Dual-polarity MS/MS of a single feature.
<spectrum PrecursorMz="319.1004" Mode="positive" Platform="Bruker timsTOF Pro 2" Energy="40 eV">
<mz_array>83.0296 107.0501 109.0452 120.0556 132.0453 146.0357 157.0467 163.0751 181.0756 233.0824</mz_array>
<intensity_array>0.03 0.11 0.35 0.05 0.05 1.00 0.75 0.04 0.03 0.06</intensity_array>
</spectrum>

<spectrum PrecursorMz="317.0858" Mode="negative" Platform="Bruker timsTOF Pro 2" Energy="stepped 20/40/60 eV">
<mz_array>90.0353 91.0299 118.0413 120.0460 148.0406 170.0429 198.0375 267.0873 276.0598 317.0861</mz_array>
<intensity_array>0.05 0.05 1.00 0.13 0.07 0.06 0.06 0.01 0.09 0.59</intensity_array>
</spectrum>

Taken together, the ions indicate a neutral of 318.0931 from 319.1004 as [M+H]+; 318.0931 from 317.0858 as [M-H]-.
{"formula": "C15H12F2N4O2", "fragments": "from the [M+H]+ precursor, 233.0824 C14H9N4+; 157.0467 C8H7F2O+; 120.0556 C6H6N3+; 109.0452 C7H6F+", "smiles": "O=C(NCc1cccc(OC(F)F)c1)c1cnn2ncccc12"}
